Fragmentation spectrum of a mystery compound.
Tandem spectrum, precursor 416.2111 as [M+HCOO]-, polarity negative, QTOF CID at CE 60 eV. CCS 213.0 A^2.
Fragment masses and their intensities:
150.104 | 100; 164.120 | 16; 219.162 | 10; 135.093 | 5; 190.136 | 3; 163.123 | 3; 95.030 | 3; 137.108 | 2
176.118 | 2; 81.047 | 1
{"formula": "C20H26FN5O", "smiles": "C1CN(C(=O)NCc2ccc(F)cc2)CCN1c1cc(C)nc(C(C)C)n1"}
